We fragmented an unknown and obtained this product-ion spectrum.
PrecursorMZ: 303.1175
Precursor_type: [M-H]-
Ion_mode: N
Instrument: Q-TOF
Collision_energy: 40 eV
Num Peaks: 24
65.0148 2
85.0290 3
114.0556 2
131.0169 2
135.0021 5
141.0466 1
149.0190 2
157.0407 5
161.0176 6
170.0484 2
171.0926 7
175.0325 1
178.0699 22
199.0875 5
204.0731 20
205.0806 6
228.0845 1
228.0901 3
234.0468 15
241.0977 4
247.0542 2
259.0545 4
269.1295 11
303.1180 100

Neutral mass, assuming [M-H]-: 303.1175 + 1.0073 = 304.1248 Da.
Searched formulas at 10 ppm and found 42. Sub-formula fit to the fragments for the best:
C16H20N2O2S +0.7 ppm, 100%
C11H21ClN6S +3.6 ppm, 84%
C9H17FN8OS +5.8 ppm, 85%
The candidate C16H20N2O2S wins on explained fragment intensity; error +0.7 ppm, RDBE 8.
Interpretation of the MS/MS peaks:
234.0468 C11H10N2O2S-, loss of C5H9
205.0806 C11H13N2S-, loss of C5H6O2
204.0731 C11H12N2S-, loss of C5H7O2
178.0699 C10H12NS-, loss of C6H7NO2
161.0176 C8H5N2S-, loss of C8H14O2
Fragment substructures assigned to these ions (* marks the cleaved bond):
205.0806 *Nc1sc2c(c1C#N)CCCCCC2
204.0731 *Nc1sc2c(c1C#N)CCCCCC2
178.0699 *Nc1sc2c(c1*)CCCCCC2
Best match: N#Cc1c(NC(=O)C2CCOC2)sc2c1CCCCCC2 [C16H20N2O2S]
